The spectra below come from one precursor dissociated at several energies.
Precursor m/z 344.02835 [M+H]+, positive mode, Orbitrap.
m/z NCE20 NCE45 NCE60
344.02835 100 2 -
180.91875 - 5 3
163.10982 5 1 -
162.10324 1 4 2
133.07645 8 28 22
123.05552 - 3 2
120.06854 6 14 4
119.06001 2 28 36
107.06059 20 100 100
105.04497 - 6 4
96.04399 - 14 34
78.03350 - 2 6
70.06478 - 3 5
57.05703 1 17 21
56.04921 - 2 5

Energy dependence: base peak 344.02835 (C13H15ClN3O2S2+) at low CE -> 107.06059 (C6H7N2+) at high CE.
fragments: 133.07645 C8H9N2+, 120.06854 C7H8N2+, 119.06001 C7H7N2+, 107.06059 C6H7N2+, 57.05703 C3H7N+
formula: C13H14ClN3O2S2
smiles: CN(C1CN(c2ccccn2)C1)S(=O)(=O)c1ccc(Cl)s1
